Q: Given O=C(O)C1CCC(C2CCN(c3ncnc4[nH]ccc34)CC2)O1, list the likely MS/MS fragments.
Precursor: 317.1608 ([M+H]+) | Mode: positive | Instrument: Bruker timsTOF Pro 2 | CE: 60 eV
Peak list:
77.0383 [0.10], 91.0546 [0.05], 93.0450 [0.06], 118.0402 [0.50], 119.0476 [0.20], 120.0557 [0.08], 133.0637 [0.08], 134.0599 [0.07], 135.0674 [0.11], 147.0668 [1.00], 159.0686 [0.07], 161.0824 [0.20], 173.0825 [0.12], 187.0977 [0.08], 201.1146 [0.08], 229.1460 [0.08], 243.1615 [0.07], 289.1660 [0.05]
Ion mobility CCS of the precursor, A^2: 167.6
